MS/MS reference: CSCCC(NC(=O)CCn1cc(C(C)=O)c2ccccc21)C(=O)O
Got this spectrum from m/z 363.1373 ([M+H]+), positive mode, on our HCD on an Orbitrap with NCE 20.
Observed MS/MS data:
150.0583	7
172.0758	32
214.0863	10
227.1178	100
269.1283	5
273.1233	5
321.1266	63
363.1369	7
